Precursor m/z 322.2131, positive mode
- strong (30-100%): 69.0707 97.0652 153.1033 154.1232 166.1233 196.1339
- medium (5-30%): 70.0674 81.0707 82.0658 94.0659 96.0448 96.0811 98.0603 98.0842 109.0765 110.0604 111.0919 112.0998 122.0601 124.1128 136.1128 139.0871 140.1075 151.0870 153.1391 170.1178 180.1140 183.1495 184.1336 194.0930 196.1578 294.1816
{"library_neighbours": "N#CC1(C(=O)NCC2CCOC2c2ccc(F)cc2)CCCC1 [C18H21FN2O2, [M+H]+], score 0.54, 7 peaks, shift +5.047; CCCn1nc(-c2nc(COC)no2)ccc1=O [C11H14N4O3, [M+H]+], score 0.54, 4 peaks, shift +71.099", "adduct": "[M+H]+", "formula": "C17H27N3O3", "rdbe": "6", "smiles": "Cc1cc(CN2CCCN(C(=O)C3(C(C)C)COC3)CC2)no1", "instrument": "Bruker timsTOF Pro 2", "collision_energy": "40 eV", "ccs": "178.3"}
